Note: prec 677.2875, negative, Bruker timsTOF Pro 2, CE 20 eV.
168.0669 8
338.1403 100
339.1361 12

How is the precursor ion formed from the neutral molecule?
[2M-H]-
Formula:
C20H21NO4
Formula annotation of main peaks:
338.1403 C20H20NO4-; 168.0669 C8H10NO3-
Inferred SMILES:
O=C(O)C1CCN(C(=O)CCOc2ccccc2-c2ccccc2)C1
